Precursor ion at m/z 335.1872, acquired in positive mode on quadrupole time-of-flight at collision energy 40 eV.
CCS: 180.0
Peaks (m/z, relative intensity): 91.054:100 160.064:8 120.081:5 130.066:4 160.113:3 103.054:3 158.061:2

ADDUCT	[M+H]+
NEUTRAL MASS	334.1794
FORMULA	C20H22N4O
GROUPS	amide; benzene ring
SMILES	CC(C)(C)c1ccc(NC(=O)c2cn(Cc3ccccc3)nn2)cc1
